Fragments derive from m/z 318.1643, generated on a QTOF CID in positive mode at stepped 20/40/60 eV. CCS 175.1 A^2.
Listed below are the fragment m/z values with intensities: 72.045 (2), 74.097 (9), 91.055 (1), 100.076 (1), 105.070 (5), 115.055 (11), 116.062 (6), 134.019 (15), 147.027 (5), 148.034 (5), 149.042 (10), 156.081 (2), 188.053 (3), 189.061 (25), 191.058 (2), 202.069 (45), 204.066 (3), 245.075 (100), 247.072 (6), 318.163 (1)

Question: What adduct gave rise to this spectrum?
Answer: [M+H]+
Question: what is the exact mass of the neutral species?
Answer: 317.1562
Question: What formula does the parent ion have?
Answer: C17H24N3OS+
Question: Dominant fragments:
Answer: 245.075 C13H13N2OS+, 202.069 C12H12NS+, 189.061 C11H11NS+, 188.053 C11H10NS+, 74.097 C4H12N+
Question: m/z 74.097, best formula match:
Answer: C4H12N+
Question: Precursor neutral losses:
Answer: C4H11N (diethylamine) to 245.075
Question: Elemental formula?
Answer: C17H23N3OS
Question: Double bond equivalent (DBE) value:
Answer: 8
Question: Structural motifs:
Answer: urea, benzene ring, thiazole
Question: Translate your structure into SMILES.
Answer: CCN(CC)C(=O)NCCc1nc(-c2ccccc2)c(C)s1
